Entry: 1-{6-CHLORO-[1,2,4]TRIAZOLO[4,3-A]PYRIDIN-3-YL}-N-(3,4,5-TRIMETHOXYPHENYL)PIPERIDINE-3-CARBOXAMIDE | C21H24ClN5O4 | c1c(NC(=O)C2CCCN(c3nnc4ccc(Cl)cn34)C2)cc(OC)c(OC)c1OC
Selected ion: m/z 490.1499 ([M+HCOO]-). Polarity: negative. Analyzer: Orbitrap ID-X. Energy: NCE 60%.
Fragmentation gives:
Peak m/z	Intensity	label
44.9977	3
124.0396	3
152.0345	91
163.9981	5
167.0121	6
167.0579	100
179.0215	13
182.0814	3
193.0276	19
194.0449	11
197.0824	8
234.0762	6
249.0998	12
264.1234	2
414.0967	25	C19H17ClN5O4-
